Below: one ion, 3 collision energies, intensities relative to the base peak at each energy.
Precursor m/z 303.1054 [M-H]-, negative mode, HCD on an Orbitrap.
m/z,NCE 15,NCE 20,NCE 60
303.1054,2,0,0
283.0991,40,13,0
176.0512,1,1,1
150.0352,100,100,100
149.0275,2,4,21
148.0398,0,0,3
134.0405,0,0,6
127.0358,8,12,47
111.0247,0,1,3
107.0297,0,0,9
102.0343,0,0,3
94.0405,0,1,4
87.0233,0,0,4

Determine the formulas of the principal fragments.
283.0991 C15H12FN4O-, 127.0358 C7H5F2-
Which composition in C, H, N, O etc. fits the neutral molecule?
C15H14F2N4O
Propose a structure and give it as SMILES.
O=C(Cc1ccc(F)cc1F)NC1CN(c2cnccn2)C1
